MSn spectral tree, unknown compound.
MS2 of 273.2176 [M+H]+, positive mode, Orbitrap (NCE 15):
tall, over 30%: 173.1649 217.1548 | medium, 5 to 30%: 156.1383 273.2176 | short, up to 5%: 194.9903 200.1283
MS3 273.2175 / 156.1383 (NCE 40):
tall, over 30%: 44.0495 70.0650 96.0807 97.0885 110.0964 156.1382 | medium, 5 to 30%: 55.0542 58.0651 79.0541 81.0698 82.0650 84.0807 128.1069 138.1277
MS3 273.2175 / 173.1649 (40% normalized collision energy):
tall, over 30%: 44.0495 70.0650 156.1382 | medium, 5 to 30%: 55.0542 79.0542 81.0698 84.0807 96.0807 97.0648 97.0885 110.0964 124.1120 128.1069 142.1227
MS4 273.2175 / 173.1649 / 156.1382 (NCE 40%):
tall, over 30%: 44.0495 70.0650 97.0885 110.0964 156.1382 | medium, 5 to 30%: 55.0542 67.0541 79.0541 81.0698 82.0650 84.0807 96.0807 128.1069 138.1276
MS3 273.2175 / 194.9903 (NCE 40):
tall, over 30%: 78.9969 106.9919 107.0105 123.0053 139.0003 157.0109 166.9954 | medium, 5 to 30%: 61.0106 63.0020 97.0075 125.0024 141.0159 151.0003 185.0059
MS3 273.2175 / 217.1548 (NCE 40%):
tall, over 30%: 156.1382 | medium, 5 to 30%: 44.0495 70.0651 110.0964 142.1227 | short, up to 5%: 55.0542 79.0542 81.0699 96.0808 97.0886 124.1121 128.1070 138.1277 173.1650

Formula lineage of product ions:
C14H29N2O3+, minus C5H11NO2 gives C9H18NO+
C14H29N2O3+, minus C5H8O2 gives C9H21N2O+, minus H3N gives C9H18NO+
C14H29N2O3+, minus C4H8 gives C10H21N2O3+
{"formula": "C14H28N2O3", "smiles": "CN(C(=O)OC(C)(C)C)C(CN)CC1CCCOC1"}
